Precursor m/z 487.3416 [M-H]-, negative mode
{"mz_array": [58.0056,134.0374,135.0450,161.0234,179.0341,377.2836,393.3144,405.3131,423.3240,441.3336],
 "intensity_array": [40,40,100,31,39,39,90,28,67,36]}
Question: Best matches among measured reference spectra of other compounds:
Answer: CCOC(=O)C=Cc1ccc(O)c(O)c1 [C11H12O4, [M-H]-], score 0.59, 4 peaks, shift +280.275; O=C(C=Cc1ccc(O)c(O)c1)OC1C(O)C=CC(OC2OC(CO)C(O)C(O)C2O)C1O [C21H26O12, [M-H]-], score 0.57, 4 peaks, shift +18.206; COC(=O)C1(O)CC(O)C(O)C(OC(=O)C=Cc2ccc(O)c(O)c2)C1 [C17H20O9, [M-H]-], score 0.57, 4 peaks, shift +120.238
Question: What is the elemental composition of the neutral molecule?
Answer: C30H48O5
Question: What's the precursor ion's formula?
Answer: C30H47O5-
Question: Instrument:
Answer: Orbitrap ID-X
Question: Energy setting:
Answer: 60% (normalized)
